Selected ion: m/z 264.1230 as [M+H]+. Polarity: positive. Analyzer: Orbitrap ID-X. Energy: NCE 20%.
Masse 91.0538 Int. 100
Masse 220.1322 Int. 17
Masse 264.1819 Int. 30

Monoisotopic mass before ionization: 263.1158
Neutral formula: C14H17NO4
